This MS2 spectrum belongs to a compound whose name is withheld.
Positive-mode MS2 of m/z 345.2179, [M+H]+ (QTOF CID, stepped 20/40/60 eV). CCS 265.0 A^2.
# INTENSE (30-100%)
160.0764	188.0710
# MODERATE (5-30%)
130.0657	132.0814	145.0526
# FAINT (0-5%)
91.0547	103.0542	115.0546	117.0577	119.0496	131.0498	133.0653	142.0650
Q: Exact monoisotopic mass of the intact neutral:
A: 344.2100
Q: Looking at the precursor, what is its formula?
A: C20H29N2O3+
Q: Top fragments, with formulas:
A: 188.0710 C11H10NO2+; 160.0764 C10H10NO+; 145.0526 C9H7NO+; 132.0814 C9H10N+; 130.0657 C9H8N+; 119.0496 C8H7O+
Q: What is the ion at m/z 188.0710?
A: C11H10NO2+
Q: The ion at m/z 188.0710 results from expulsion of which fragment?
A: C9H19NO
Q: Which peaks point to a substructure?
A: 91.0547 = benzyl/tropylium
Q: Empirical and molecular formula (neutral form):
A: C20H28N2O3
Q: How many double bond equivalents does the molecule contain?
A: 8
Q: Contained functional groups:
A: amide, lactam, methoxy, benzene ring
Q: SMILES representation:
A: CCC1(CC)C(NC(=O)CN2CCc3ccccc3C2=O)CC1OC
Q: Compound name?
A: N-(2,2-diethyl-3-methoxycyclobutyl)-2-(1-oxo-1,2,3,4-tetrahydroisoquinolin-2-yl)acetamide
